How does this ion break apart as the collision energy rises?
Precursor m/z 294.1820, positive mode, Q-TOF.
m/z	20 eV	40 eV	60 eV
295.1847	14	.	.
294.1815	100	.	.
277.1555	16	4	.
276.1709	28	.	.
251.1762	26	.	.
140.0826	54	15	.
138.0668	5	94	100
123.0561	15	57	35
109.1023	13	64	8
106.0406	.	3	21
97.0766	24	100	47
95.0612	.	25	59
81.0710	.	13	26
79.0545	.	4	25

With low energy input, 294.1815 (C15H24N3O3+) is the prominent product ion; with high energy input, 138.0668 (C6H8N3O+) is.
Q: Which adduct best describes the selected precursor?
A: [M+H]+
Q: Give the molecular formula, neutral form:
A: C15H23N3O3
Q: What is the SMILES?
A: N(C(=O)C1CCCOC1C(C)C)c1cc(C(N)=O)n(C)c1
